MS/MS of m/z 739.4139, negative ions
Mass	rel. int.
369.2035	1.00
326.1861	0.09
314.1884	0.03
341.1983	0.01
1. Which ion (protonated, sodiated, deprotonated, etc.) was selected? [2M-H]-
2. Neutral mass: 370.2117
3. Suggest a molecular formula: C19H26N6O2
4. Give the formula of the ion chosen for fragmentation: C38H51N12O4-
5. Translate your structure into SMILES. CC(C)(C)C(=O)N1CCC(C(=O)Nc2ccc(Cc3nnn[nH]3)cc2)CC1
6. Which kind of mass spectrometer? Bruker timsTOF Pro 2
7. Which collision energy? stepped 20/40/60 eV
8. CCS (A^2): 271.3
